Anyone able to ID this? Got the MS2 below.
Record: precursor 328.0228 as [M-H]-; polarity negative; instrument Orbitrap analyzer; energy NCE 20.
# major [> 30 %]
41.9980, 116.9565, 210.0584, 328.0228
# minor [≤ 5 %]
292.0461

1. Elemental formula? C14H16ClNO2S2
2. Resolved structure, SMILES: O=C(NCCC(CCO)c1cccs1)c1ccc(Cl)s1
